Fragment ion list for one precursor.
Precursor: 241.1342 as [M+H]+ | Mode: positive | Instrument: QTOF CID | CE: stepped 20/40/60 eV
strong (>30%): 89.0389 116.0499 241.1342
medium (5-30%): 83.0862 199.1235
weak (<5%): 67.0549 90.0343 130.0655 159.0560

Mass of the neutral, [M+H]+ basis: 241.1342 - 1.0073 = 240.1269 Da
Considering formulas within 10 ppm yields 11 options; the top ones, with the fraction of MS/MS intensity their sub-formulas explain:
C12H17FN2O2 -2.0 ppm, 22%
C15H16N2O +2.8 ppm, 89%
C13H21O2P -4.1 ppm, 21%
C8H13FN8 +9.2 ppm, 87%
Only C15H16N2O explains m/z 159.0560, assigning it to C9H7N2O+; C8H13FN8 does not.
Going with C15H16N2O here - most fragments fit it, +2.8 ppm off, RDBE 9.
The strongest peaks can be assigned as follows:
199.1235 C13H15N2+, loss of C2H2O
116.0499 C8H6N+, loss of C7H11NO
89.0389 C7H5+, loss of C8H12N2O
83.0862 C6H11+, loss of C9H6N2O
Which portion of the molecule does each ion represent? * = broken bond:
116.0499 *Cc1cccc(C#N)c1
89.0389 *Cc1cccc(*)c1
83.0862 *CC1C=CCC1
Annotated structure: N-[(3-cyanophenyl)methyl]-2-(cyclopent-2-en-1-yl)acetamide (C15H16N2O), c1(C#N)cccc(CNC(=O)CC2C=CCC2)c1
